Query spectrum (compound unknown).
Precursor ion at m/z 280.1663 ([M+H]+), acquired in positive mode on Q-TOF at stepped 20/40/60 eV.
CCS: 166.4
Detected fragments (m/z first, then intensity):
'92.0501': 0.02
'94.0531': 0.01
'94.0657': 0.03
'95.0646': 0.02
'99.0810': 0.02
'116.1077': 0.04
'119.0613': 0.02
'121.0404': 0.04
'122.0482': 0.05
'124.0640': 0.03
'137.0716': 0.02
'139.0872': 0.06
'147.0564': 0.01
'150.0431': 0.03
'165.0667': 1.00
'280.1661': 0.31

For [M+H]+ the neutral molecule weighs 280.1663 - 1.0073 = 279.1590.
Neutral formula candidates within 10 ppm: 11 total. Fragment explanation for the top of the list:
C14H21N3O3 +2.6 ppm, 98%
C9H22ClN7O +5.7 ppm, 80%
C12H18FN7 -6.3 ppm, 5%
C8H22N7O2P +6.3 ppm, 19%
C11H25N3O3S -9.5 ppm, 6%
The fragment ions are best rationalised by C14H21N3O3 (delta +2.6 ppm, RDBE 6).
So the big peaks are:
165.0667 C8H9N2O2+, loss of C6H13NO
139.0872 C7H11N2O+, loss of C7H11NO2
122.0482 C6H6N2O+, loss of C8H16NO2
121.0404 C6H5N2O+, loss of C8H17NO2
116.1077 C6H14NO+, loss of C8H8N2O2
Record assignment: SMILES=c1c(NC(=O)NC(C)C2CCCO2)c(C)cc(=O)n1C; formula=C14H21N3O3
